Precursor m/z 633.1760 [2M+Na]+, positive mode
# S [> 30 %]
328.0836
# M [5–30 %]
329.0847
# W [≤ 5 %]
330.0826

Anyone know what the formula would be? C15H16ClN3O2. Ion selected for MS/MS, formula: C30H32Cl2N6NaO4+. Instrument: Bruker timsTOF Pro 2. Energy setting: 60 eV. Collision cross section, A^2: 261.2.
